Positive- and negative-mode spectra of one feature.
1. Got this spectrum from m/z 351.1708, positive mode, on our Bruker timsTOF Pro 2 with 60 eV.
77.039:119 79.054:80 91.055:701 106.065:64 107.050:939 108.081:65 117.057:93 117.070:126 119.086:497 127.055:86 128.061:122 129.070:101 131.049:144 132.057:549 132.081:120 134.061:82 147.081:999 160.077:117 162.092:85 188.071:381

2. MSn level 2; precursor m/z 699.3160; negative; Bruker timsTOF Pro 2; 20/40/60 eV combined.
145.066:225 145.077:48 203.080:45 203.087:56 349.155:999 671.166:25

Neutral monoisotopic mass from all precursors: 350.1635 from 351.1708 as [M+H]+; 350.1616 from 699.3160 as [2M-H]-.
formula	C21H22N2O3
fragments	from the [2M-H]- precursor, 349.155 C21H21N2O3-, 145.077 C9H9N2-, 145.066 C10H9O-
smiles	CN1C(=O)CCc2cc(C(=O)NC3CCCc4c(O)cccc43)ccc21
